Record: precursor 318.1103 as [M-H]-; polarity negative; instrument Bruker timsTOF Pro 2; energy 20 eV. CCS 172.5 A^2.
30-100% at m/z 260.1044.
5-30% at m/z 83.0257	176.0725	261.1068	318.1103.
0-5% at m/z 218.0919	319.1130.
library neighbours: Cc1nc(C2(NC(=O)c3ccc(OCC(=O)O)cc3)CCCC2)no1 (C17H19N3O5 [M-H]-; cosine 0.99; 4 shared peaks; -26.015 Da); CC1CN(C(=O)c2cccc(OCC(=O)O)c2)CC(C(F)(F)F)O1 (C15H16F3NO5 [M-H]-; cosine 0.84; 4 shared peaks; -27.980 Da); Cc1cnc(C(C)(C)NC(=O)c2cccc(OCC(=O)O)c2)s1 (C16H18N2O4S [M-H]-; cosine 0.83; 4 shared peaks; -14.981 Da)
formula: C15H17N3O5
precursor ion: C15H16N3O5-
groups: carboxylic acid, amide, benzene ring
smiles: Cc1nc(C(C)(C)NC(=O)c2cccc(OCC(=O)O)c2)no1
